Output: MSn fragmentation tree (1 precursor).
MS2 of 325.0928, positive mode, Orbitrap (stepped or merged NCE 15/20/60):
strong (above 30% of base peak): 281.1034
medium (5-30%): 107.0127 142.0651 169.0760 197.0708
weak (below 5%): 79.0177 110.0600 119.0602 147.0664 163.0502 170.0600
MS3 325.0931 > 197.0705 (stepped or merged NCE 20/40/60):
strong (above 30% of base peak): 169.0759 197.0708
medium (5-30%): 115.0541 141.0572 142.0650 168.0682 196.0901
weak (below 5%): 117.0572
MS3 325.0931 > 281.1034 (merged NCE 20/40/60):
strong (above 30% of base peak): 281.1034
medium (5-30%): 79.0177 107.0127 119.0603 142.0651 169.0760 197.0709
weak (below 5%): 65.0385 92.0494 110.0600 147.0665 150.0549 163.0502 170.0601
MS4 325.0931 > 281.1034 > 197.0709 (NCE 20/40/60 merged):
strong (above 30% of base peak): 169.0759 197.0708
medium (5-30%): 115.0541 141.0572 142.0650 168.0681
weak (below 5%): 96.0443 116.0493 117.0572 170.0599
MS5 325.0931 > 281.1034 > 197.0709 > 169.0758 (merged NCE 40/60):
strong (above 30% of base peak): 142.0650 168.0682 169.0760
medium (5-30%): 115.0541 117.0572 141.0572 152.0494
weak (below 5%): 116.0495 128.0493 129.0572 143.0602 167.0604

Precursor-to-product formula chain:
C16H13N4O4+ -(CO2)-> C15H13N4O2+
{"adduct": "[M+H]+", "formula": "C16H12N4O4", "smiles": "O=C(O)c1nnn(-c2ccc3c(c2)OCCO3)c1-c1ccccn1", "name": "1-(2,3-DIHYDRO-1,4-BENZODIOXIN-6-YL)-5-(PYRIDIN-2-YL)-1H-1,2,3-TRIAZOLE-4-CARBOXYLIC ACID"}
